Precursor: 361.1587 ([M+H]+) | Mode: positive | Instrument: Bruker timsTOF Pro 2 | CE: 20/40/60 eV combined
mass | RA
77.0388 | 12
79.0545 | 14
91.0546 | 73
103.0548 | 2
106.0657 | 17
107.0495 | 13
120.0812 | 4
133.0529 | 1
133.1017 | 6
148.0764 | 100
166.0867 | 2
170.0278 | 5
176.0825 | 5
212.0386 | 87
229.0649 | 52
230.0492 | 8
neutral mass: 360.1508
candidate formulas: C19H24N2O3S (+1.8 ppm), C9H22F2N8O3S (+2.9 ppm), C11H21ClN10O2 (-6.5 ppm), C12H29N2O6PS (+8.4 ppm), C16H26Cl2N4O (+8.5 ppm); 86 CHNOPSFCl formulas within 10 ppm
formula: C19H24N2O3S
fragments: 212.0386 C9H10NO3S+; 148.0764 C9H10NO+; 106.0657 C7H8N+; 91.0546 C7H7+; 79.0545 C6H7+
diagnostic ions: 91.0546 = benzyl/tropylium; 77.0388 = phenyl
smiles: CC(=O)Nc1cc(S(=O)(=O)NC(C)CCc2ccccc2)ccc1C
